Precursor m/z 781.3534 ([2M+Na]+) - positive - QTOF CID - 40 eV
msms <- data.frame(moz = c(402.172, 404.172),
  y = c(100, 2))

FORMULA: C20H29NO4S
